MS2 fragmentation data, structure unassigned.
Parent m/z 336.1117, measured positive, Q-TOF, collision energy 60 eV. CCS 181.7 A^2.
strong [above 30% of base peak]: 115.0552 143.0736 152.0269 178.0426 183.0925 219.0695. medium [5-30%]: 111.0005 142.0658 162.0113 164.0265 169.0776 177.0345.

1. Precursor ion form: [M+H]+
2. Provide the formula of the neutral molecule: C16H18ClN3O3
3. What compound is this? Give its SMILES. Cc1nn(-c2ccc(Cl)cc2)c(C)c1CC(=O)N(C)CC(=O)O
